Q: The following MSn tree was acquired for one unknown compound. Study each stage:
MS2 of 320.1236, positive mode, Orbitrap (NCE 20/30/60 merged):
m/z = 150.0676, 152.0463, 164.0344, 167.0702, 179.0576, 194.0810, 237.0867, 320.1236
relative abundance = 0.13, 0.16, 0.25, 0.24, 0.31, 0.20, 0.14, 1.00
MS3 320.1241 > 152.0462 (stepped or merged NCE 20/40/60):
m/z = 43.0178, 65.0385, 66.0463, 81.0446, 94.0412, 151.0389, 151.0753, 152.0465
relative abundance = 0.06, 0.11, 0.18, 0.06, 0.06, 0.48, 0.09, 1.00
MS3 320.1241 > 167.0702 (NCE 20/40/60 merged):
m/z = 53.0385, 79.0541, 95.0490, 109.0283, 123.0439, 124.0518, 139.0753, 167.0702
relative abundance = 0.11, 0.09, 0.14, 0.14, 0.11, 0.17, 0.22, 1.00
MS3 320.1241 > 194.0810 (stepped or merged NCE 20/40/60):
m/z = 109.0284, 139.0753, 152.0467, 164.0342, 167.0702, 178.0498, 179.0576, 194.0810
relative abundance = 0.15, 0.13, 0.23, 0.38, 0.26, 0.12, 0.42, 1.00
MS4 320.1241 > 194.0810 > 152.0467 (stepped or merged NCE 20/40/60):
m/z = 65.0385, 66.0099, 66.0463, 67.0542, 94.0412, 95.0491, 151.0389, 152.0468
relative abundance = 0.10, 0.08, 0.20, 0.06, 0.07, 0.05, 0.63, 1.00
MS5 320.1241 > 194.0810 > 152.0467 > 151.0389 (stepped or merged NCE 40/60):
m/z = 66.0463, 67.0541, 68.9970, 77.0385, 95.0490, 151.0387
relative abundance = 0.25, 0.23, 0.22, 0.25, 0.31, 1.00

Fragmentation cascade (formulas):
C15H18N3O5+ -(C9H12O3)-> C6H6N3O2+
C15H18N3O5+ -(C6H7N3O2)-> C9H11O3+
C15H18N3O5+ -(C5H6N2O2)-> C10H12NO3+ -(C2H4N)-> C8H8O3+ -(H)-> C8H7O3+
adduct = [M+H]+
formula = C15H17N3O5
smiles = COc1cc(OC)c(OC)cc1C=NNC(=O)c1cc(C)on1
